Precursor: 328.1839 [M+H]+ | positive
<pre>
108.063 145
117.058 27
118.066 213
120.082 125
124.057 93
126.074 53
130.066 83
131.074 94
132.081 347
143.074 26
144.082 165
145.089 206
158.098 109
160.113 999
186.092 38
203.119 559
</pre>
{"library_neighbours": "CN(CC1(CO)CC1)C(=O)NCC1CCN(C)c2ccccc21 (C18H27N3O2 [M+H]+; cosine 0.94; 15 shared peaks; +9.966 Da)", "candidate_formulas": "C11H21N9O3 (-0.3 ppm), C17H27FNO2P (+0.9 ppm), C16H23F2N3O2 (+2.4 ppm), C14H28F2NO3P (-2.6 ppm); 30 CHNOPSFCl formulas within 10 ppm", "formula": "C16H23F2N3O2", "fragments": "203.119 C9H16FN2O2+; 145.089 C10H11N+; 132.081 C9H10N+; 118.066 C5H9FNO+; 108.063 C4H8F2N+", "smiles": "N1(C)CCC(CNC(=O)N(CCO)CC(F)F)c2ccccc21", "instrument": "Bruker timsTOF Pro 2", "collision_energy": "40 eV", "ccs": "167.1"}
